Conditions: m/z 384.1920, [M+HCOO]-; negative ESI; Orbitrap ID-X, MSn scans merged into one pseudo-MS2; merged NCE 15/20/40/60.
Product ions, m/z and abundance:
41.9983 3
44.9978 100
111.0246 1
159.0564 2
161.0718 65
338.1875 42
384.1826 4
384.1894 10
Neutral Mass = 339.1947
Formula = C20H25N3O2
Fragments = 338.1875 C20H24N3O2-; 161.0718 C9H9N2O-
Neutral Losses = CH2O2 (formic acid from the adduct) to 338.1875
Smiles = O=C(Nc1ccc2c(c1)C(=O)NCC2)NC1CC2CC1C1CCCC21
